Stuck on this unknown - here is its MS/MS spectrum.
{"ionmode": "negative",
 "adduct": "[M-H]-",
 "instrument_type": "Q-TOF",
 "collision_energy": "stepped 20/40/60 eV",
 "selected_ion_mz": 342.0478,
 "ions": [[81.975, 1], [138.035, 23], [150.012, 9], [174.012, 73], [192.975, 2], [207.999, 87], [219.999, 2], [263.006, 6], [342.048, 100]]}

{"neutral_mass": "343.0546", "precursor_ion": "C17H13ClN3OS-", "fragments": "263.006 C12H8ClN2OS-, 207.999 C10H7ClNS-", "formula": "C17H14ClN3OS", "rdbe": "12", "groups": "amide; benzene ring; pyridine; thiazole; aryl chloride", "smiles": "Cc1sc(CNC(=O)c2ccncc2)nc1-c1ccc(Cl)cc1"}
